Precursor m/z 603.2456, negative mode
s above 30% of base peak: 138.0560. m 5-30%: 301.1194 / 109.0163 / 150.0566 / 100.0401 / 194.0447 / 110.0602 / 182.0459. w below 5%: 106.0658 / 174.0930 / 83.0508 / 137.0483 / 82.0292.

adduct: [2M-H]-
neutral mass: 302.1267
formula: C16H18N2O4
fragments: 301.1194 C16H17N2O4-, 194.0447 C9H8NO4-, 150.0566 C8H8NO2-, 138.0560 C7H8NO2-, 100.0401 C4H6NO2-
smiles: Cc1ccc(N2CC(C(=O)NC3(C(=O)O)CC3)CC2=O)cc1
instrument: Bruker timsTOF Pro 2
collision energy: 60 eV
ccs: 241.3
